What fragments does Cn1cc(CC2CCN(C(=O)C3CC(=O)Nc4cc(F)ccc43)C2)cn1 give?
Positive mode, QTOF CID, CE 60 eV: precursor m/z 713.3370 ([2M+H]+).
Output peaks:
166.1354 325
194.1299 306
357.1727 999 C19H22FN4O2+
CCS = 243.4
